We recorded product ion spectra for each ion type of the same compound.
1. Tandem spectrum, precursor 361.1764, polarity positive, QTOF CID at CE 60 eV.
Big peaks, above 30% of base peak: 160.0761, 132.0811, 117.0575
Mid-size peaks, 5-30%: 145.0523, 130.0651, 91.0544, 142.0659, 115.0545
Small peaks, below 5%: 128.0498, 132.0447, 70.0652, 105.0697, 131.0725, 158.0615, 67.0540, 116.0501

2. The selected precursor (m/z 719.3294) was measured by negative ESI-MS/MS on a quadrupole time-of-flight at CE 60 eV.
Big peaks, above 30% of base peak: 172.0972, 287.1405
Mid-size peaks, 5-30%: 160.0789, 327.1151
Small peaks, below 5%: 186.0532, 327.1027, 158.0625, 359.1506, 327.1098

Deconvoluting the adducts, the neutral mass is 360.1691 from 361.1764 as [M+H]+; 360.1683 from 719.3294 as [2M-H]-.
Q: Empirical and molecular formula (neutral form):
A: C19H24N2O5
Q: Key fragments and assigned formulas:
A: from the [2M-H]- precursor, 287.1405 C16H19N2O3-; 172.0972 C8H14NO3-; 158.0625 C10H8NO-
Q: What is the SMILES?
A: CN1C(=O)CC(C(=O)N(CCC(=O)O)C2CCOCC2)c2ccccc21
